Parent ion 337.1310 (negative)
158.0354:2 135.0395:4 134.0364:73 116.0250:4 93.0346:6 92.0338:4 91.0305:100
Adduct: [M-H]-
Formula: C18H18N4O3
Groups: amide, lactam, nitrile, benzene ring
Smiles: N#Cc1c[nH]c(C(=O)NC2CC(=O)N(CCOc3ccccc3)C2)c1
Instrument: Bruker timsTOF Pro 2
Collision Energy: 40 eV
Ccs: 184.8
